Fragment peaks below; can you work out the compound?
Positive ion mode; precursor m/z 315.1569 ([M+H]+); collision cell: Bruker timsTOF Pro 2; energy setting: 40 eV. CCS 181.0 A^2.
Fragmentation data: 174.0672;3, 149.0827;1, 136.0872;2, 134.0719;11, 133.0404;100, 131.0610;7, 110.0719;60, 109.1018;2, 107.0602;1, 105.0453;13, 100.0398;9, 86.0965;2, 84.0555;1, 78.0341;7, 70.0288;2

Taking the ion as [M+H]+, the neutral mass is 315.1569 - 1.0073 = 314.1496 Da.
Candidates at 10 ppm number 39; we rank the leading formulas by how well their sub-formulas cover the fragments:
C15H18N6O2 +1.6 ppm, 100%
C12H19FN6O3 -2.0 ppm, 100%
C13H23N4O3P -3.7 ppm, 100%
C12H22N6O2S -9.1 ppm, 99%
Equal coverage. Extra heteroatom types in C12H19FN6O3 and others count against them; C15H18N6O2 stands (+1.6 ppm, RDBE 10).
Fragment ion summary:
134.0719 C7H8N3+, loss of C8H11N3O2
133.0404 C7H5N2O+, loss of C8H14N4O
131.0610 C8H7N2+, loss of C7H12N4O2
110.0719 C5H8N3+, loss of C10H11N3O2
105.0453 C6H5N2+, loss of C9H14N4O2
100.0398 C4H6NO2+, loss of C11H13N5
78.0341 C5H4N+, loss of C10H15N5O2
Rough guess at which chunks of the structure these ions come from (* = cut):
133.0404 *C(=O)c1cc(C#N)cn1C
110.0719 *CC(*)c1nc(C)n[nH]1
105.0453 *c1cc(C#N)cn1C
78.0341 *c1cc(*)n(C)c1
So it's COC1CC(c2nc(C)n[nH]2)N(C(=O)c2cc(C#N)cn2C)C1, which fits C15H18N6O2.
